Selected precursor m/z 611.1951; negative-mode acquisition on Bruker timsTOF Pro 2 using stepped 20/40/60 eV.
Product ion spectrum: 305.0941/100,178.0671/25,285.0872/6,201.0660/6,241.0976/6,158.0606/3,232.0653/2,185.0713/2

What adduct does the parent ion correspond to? [2M-H]-. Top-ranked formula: C15H15FN2O4. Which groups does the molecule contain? carboxylic acid; amide; lactam; benzene ring; aryl fluoride. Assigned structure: O=C(NC1(C(=O)O)CC1)c1cc(N2CCCC2=O)ccc1F.
